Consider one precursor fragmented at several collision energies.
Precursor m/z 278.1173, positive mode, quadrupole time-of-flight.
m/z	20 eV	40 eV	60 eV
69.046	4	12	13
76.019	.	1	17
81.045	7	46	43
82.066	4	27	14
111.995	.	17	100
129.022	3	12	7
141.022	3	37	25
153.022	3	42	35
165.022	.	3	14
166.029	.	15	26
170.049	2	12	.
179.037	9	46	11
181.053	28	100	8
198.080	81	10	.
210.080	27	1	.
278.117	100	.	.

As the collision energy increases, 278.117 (C13H17ClN5+) gives way to 111.995 (C5H3ClN+) as the dominant ion.
{"adduct": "[M+H]+", "fragments": "210.080 C10H13ClN3+, 198.080 C9H13ClN3+, 181.053 C9H10ClN2+, 179.037 C9H8ClN2+, 170.049 C7H9ClN3+, 166.029 C8H7ClN2+, 165.022 C8H6ClN2+, 153.022 C7H6ClN2+", "formula": "C13H16ClN5", "smiles": "Clc1cccnc1N1CCC(NCc2ncc[nH]2)C1", "name": "1-(3-chloropyridin-2-yl)-N-[(1H-imidazol-2-yl)methyl]pyrrolidin-3-amine"}
